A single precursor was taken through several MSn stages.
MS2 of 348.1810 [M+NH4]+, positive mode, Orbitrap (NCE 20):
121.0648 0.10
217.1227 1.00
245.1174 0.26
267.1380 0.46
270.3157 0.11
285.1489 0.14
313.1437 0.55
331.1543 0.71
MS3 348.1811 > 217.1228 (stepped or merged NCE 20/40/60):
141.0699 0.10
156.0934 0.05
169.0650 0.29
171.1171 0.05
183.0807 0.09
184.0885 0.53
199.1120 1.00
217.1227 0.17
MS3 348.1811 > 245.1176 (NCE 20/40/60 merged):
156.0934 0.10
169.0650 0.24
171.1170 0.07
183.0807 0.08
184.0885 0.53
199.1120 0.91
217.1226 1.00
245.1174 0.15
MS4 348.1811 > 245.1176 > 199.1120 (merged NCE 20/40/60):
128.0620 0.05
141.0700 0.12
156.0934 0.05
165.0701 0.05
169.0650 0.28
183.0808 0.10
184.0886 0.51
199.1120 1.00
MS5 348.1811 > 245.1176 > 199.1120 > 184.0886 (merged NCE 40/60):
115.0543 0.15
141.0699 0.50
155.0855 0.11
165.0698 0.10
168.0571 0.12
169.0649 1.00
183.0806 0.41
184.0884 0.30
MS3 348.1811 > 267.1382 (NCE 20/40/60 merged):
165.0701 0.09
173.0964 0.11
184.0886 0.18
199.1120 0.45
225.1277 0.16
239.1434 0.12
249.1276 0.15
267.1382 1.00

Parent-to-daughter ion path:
C19H26NO5+ -(C5H9NO3)-> C14H17O2+
C19H26NO5+ -(C4H9NO2)-> C15H17O3+ -(CH2O2)-> C14H15O+ -(CH3)-> C13H12O+
C19H26NO5+ -(CH7NO3)-> C18H19O2+
1. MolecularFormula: C19H22O5
2. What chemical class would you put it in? Terpene lactones
3. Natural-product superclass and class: Terpenoids; Diterpenoids
4. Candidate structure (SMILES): CC1=CC(=O)CC2C1(O)CCC(C)C21CC(c2ccoc2)OC1=O
5. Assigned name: 5'-(furan-3-yl)-4a-hydroxy-4,7-dimethylspiro[5,6,7,8a-tetrahydro-1H-naphthalene-8,3'-oxolane]-2,2'-dione
6. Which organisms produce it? Croton schiedeanus
